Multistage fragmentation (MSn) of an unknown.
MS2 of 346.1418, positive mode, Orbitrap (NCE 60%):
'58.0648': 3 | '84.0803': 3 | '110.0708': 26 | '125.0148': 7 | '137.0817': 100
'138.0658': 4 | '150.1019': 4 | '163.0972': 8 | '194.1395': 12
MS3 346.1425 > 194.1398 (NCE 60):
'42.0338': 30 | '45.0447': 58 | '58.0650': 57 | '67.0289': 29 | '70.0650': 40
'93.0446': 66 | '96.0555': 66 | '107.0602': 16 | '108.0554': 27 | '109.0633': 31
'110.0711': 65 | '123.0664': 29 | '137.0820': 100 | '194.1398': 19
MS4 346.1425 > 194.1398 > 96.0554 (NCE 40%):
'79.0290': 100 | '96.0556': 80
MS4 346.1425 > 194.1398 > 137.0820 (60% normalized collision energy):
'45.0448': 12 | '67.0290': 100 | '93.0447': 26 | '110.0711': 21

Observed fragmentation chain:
C17H21ClN5O+ -(C8H5ClO)-> C9H16N5+ -(C5H10N2)-> C4H6N3+
C17H21ClN5O+ -(C8H5ClO)-> C9H16N5+ -(C3H7N)-> C6H9N4+
Question: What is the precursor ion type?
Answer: [M+H]+
Question: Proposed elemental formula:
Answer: C17H20ClN5O
Question: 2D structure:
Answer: CN1CCN(c2cc(NC(=O)Cc3ccc(Cl)cc3)ncn2)CC1
